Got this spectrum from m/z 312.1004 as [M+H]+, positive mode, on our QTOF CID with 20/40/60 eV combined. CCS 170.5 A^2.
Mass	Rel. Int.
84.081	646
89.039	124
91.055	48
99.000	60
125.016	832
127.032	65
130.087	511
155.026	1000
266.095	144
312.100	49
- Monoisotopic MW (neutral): 311.0924
- Possible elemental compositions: C14H18FN3S2 (+1.6 ppm), C15H18ClNO4 (+2.2 ppm), C17H9N7 (+3.8 ppm), C8H12F3N7O3 (-7.2 ppm), C15H19Cl2N3 (-8.0 ppm); 49 CHNOPSFCl formulas within 10 ppm
- Which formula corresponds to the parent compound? C15H18ClNO4
- Diagnostic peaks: 125.016 = chlorobenzyl, 91.055 = benzyl/tropylium
- Inferred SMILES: COc1ccc(Cl)cc1CC(=O)NC1(C(=O)O)CCCC1
- Best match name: 1-[2-(5-chloro-2-methoxyphenyl)acetamido]cyclopentane-1-carboxylic acid
